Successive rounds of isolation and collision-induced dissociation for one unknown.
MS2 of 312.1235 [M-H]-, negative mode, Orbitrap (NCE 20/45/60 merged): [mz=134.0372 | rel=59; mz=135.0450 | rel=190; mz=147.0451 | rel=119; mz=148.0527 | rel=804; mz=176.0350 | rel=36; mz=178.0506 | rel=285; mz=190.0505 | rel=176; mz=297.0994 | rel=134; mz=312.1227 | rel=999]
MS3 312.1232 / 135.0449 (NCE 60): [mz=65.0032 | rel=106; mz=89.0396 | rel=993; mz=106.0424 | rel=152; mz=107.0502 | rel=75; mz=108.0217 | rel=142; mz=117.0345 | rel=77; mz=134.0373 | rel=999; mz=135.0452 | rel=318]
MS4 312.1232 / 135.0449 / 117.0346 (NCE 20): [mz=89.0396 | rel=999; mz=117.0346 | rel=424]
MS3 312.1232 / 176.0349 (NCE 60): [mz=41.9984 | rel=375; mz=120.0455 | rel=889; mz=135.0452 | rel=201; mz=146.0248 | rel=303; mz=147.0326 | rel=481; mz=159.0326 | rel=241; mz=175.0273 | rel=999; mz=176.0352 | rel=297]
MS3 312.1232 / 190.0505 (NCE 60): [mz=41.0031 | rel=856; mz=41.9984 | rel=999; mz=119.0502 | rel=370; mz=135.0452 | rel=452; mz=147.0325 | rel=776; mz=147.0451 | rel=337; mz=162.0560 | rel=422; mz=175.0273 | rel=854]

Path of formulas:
C18H18NO4-, minus C10H11NO2 gives C8H7O2-, minus H2O gives C8H5O-
C18H18NO4-, minus C9H12O gives C9H6NO3-
C18H18NO4-, minus C8H10O gives C10H8NO3-
FORMULA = C18H19NO4
SMILES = c1(O)ccc(CCNC(=O)C=Cc2ccc(O)c(OC)c2)cc1
NAME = N-trans-Feruloyltyramine
REPORTED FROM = Piper nigrum, Tinospora crispa, among others
